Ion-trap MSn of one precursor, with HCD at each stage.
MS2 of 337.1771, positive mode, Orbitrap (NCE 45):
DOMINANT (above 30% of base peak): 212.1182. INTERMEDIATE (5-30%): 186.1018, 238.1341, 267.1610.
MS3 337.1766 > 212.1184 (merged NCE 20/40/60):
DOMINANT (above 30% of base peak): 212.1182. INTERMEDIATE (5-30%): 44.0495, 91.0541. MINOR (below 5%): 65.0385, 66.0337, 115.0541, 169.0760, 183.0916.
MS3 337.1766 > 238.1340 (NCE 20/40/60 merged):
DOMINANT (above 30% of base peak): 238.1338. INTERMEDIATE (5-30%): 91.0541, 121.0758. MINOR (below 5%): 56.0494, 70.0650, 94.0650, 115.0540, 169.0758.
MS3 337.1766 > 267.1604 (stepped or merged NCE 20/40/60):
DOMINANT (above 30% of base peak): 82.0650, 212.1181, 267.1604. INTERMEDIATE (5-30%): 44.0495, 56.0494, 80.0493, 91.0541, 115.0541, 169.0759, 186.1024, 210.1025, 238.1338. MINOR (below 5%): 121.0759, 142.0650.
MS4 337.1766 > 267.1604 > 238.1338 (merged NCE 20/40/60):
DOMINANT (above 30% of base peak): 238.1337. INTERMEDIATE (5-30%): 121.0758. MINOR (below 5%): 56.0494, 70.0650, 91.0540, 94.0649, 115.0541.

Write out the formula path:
C18H21N6O+ -(C5H7N3O)-> C13H14N3+
C18H21N6O+ -(C3H5N3O)-> C15H16N3+
C18H21N6O+ -(C2H2N2O)-> C16H19N4+ -(CH3N)-> C15H16N3+
Which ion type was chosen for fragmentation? [M+H]+. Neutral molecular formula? C18H20N6O. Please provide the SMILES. Cc1ccccc1-c1ccc(N2CCN(Cc3nnco3)CC2)nn1.
